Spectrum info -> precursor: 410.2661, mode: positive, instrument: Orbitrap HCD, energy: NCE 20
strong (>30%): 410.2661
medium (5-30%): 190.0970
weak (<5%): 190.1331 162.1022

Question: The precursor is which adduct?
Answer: [M+H]+
Question: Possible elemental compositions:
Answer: C22H31N7O (-0.5 ppm), C21H44ClNS2 (-3.8 ppm), C21H35F4NO2 (-3.8 ppm); 22 CHNOPSFCl formulas within 5 ppm
Question: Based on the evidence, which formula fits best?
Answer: C22H31N7O
Question: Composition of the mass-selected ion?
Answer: C22H32N7O+
Question: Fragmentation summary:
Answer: 190.1331 C11H16N3+, 190.0970 C10H12N3O+, 162.1022 C9H12N3+
Question: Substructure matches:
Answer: amide, piperidine, pyrimidine
Question: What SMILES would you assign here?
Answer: Cc1cc(N2CCC(N(C)C(=O)C3CCCN(c4ncccn4)C3)CC2)nc(C)n1
